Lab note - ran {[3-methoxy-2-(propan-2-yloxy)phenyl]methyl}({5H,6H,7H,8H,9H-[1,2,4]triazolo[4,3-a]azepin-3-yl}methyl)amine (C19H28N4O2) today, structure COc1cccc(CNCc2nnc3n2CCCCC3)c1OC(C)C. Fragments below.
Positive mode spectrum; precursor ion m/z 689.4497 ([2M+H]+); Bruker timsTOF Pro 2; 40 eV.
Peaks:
mz: [137.060, 138.103, 179.109, 345.229]
intensity: [61, 195, 25, 999]
label: ["C8H9O2+", "C7H12N3+", null, "C19H29N4O2+"]
CCS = 262.0
